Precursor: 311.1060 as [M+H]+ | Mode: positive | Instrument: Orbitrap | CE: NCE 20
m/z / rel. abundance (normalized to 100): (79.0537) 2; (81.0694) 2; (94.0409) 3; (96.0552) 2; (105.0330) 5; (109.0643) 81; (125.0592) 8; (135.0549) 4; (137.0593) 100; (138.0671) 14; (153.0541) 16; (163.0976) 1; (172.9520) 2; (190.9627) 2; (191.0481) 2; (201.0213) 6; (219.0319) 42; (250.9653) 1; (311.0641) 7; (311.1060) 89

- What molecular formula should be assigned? C14H18N2O4S
- Deduced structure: CCCc1nccn1S(=O)(=O)c1cc(OC)ccc1OC
